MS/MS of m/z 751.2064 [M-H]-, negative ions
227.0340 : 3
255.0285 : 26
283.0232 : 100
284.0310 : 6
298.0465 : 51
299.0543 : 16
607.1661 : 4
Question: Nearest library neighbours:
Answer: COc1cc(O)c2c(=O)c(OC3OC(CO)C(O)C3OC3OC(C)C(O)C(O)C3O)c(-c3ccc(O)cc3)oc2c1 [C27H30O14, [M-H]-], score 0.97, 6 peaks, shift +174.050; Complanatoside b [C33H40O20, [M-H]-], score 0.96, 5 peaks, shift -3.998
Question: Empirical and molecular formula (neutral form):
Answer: C34H40O19
Question: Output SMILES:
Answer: COc1cc(O)c2c(=O)c(OC3OC(COC(=O)CC(C)(O)CC(=O)O)C(OC4OC(C)C(O)C(O)C4O)C(O)C3O)c(-c3ccc(O)cc3)oc2c1
Question: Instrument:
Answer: Orbitrap ID-X
Question: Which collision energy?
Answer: stepped or merged NCE 20/30/60
